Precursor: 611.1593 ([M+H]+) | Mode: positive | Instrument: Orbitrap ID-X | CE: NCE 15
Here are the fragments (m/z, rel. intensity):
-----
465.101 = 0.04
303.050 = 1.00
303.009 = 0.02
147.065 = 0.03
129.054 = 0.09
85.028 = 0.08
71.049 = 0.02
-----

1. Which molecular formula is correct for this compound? C27H30O16
2. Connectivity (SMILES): CC1OC(OCC2OC(Oc3c(-c4ccc(O)c(O)c4)oc4cc(O)cc(O)c4c3=O)C(O)C(O)C2O)C(O)C(O)C1O
3. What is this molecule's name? RUTIN
4. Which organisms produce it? Hypericum perforatum, Styphnolobium japonicum, among others
